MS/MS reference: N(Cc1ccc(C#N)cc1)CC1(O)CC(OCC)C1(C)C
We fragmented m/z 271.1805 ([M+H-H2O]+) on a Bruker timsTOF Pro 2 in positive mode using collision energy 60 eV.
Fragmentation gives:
major (30-100%): [89.040 [C7H5+],116.050 [C8H6N+]]
moderate (5-30%): [108.082 [C7H10N+],143.061 [C9H7N2+]]
